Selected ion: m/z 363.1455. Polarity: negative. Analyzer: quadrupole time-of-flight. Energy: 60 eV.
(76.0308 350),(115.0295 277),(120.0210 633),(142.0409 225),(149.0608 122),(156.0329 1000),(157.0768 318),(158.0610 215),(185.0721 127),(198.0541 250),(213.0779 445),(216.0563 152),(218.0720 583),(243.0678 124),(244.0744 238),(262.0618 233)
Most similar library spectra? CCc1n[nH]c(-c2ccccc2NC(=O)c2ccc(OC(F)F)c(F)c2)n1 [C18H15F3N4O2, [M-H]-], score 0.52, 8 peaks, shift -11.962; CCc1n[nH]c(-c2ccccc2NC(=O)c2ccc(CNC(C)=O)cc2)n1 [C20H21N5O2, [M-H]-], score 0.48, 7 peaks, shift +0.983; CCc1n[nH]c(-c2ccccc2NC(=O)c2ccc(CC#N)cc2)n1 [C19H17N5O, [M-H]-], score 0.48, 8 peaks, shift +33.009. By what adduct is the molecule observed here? [M-H]-. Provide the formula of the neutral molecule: C20H20N4O3. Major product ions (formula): 243.0678 C15H7N4-, 213.0779 C11H9N4O-, 157.0768 C10H9N2-, 149.0608 C9H9O2-, 142.0409 C8H4N3-, 76.0308 C6H4-. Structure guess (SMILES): CCOC(=O)c1ccc(C(=O)Nc2ccccc2-c2nc(CC)n[nH]2)cc1. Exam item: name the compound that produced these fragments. ethyl 4-{[2-(3-ethyl-1H-1,2,4-triazol-5-yl)phenyl]carbamoyl}benzoate.
